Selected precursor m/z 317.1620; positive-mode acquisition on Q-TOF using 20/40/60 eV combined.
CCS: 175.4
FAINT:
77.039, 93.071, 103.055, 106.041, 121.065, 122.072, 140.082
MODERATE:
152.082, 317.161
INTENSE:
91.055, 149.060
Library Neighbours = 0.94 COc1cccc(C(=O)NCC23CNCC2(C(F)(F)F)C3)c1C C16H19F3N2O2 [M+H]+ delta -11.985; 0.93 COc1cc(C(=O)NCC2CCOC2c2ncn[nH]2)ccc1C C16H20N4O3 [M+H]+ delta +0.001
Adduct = [M+H]+
Neutral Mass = 316.1535
Candidate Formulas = C10H26Cl2N6O (+0.7 ppm), C16H20N4O3 (+3.7 ppm), C8H25ClN8OS (-4.2 ppm), C14H22F2N4S (+4.4 ppm), C12H26ClFN2O4 (-5.7 ppm); 35 CHNOPSFCl formulas within 10 ppm
Formula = C16H20N4O3
Precursor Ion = C16H21N4O3+
Groups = amide, methoxy, benzene ring
Name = 3-methoxy-2-methyl-N-{[(2S,3S)-2-(1H-1,2,4-triazol-5-yl)oxolan-3-yl]methyl}benzamide
Smiles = C1(CNC(=O)c2cccc(OC)c2C)CCOC1c1ncn[nH]1
